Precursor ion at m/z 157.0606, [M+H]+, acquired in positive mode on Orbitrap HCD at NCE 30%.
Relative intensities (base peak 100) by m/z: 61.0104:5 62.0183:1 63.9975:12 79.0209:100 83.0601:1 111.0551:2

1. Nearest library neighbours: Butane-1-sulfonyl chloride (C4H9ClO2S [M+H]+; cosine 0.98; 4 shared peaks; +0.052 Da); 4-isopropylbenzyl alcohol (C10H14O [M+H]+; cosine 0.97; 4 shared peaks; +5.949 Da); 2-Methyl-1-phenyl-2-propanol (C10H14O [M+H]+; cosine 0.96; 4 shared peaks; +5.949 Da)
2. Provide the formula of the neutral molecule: C6H8N2O3
